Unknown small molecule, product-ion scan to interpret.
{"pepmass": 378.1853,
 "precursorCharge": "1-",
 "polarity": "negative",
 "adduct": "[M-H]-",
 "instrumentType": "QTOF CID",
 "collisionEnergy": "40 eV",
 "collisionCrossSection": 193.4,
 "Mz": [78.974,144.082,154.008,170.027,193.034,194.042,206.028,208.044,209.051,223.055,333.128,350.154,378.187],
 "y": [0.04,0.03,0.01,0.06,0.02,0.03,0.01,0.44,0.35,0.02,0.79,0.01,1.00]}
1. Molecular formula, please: C19H29N3O3S
2. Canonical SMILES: CN(C)C(=O)C1CCCC(NC2CCCc3ccc(S(N)(=O)=O)cc32)C1
